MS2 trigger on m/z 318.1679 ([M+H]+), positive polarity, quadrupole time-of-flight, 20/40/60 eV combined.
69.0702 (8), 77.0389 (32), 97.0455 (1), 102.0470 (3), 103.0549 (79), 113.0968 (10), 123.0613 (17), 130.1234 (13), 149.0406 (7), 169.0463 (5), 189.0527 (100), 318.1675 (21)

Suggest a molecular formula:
C16H22F3NO2
Q: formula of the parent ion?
C16H23F3NO2+
Q: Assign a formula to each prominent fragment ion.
189.0527 C9H8F3O+; 130.1234 C7H16NO+; 113.0968 C7H13O+; 77.0389 C6H5+; 69.0702 C5H9+
Anyone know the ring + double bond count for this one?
5
Output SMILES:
FC(F)(F)Oc1ccccc1C(C)NC1CC(C)OC(C)C1
Which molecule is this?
2,6-dimethyl-N-{1-[2-(trifluoromethoxy)phenyl]ethyl}oxan-4-amine
